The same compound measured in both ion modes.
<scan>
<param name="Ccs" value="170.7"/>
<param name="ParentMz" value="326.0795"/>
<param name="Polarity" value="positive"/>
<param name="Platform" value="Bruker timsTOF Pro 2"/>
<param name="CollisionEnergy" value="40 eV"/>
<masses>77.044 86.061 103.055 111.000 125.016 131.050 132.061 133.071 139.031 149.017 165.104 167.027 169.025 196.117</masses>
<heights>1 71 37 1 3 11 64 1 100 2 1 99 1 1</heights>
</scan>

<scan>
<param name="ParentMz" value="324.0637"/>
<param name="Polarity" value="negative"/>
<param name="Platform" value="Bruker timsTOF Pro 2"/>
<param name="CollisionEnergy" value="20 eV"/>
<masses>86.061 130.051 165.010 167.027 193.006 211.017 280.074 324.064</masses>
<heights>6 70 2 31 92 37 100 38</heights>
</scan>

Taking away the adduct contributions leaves 325.0722 from 326.0795 as [M+H]+; 325.0710 from 324.0637 as [M-H]-.
1. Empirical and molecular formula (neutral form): C15H16ClNO5
2. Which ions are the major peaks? from the [M-H]- precursor, 280.074 C14H15ClNO3-; 193.006 C10H6ClO2-; 167.027 C9H8ClO-; 130.051 C5H8NO3-; 86.061 C4H8NO-
3. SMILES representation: O=C(O)C1COCCN1C(=O)C1COc2ccc(Cl)cc2C1
